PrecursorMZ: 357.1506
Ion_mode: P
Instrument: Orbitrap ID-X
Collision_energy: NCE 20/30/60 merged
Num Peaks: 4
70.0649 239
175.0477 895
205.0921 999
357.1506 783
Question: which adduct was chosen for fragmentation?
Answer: [M+Na]+
Question: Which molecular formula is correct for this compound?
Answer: C14H21F3N4O2
Question: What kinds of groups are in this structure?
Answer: tertiary amine, urea, piperazine, trifluoromethyl
Question: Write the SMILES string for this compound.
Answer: CC(C)c1cc(NC(=O)N2CCN(CC(F)(F)F)C(C)C2)no1
